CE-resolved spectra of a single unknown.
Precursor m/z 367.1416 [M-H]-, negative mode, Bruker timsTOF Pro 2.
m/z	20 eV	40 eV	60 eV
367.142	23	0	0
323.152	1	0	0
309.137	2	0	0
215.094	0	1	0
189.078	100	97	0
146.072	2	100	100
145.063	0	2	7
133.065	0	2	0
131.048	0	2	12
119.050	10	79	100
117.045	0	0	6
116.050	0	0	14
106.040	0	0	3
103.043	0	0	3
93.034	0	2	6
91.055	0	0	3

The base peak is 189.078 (C9H9N4O-) when the collision energy is low and 119.050 (C8H7O-) when it is high.
Which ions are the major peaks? 189.078 C9H9N4O-, 146.072 C8H8N3-, 131.048 C9H7O-, 119.050 C8H7O-, 116.050 C8H6N-. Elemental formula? C19H20N4O4. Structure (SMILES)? Cc1cc2ncc(C(=O)NC(C)c3ccc(OCC(=O)O)cc3)c(C)n2n1.
